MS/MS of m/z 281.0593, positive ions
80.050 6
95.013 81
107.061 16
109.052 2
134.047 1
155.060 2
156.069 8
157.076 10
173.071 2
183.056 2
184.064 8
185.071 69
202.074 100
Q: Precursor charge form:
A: [M+H]+
Q: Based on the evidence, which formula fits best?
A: C12H12N2O4S
Q: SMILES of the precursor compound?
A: CS(=O)(=O)Nc1ccccc1NC(=O)c1ccco1
Q: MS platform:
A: Bruker timsTOF Pro 2
Q: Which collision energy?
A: 20/40/60 eV combined
Q: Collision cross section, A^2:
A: 155.5
